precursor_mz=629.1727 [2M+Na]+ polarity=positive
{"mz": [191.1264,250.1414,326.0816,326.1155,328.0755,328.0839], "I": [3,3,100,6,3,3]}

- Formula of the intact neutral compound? C16H17NO3S
- Instrument: Bruker timsTOF Pro 2
- Collision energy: 40 eV
- Collision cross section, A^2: 233.9
